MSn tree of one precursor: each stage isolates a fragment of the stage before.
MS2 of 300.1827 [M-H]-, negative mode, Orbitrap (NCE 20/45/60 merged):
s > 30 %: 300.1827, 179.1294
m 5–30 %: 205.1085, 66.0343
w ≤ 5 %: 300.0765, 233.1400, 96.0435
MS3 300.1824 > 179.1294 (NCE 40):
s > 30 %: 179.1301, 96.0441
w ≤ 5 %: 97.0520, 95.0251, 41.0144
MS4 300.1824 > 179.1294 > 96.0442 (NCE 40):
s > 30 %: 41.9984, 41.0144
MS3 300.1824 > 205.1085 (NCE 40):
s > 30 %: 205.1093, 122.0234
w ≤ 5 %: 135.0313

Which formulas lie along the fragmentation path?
C16H22N5O- -(C7H7NO)-> C9H15N4- -(C6H11)-> C3H4N4-
C16H22N5O- -(C6H9N)-> C10H13N4O-
Formula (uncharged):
C16H23N5O
SMILES:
CC(C(=O)Nc1n[nH]c(CCC2CCCC2)n1)n1cccc1
